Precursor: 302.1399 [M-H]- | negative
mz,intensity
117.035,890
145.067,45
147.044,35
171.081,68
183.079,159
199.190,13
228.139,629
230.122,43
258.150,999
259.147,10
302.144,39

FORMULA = C17H21NO4
PRECURSOR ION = C17H20NO4-
FRAGMENTS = 258.150 C16H20NO2-; 230.122 C14H16NO2-; 228.139 C15H18NO-; 171.081 C12H11O-; 147.044 C9H7O2-; 117.035 C8H5O-
SMILES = CCN(Cc1c(C(=O)O)oc2ccccc12)C1CCCOC1
INSTRUMENT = Bruker timsTOF Pro 2
COLLISION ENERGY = 20/40/60 eV combined
CCS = 187.2
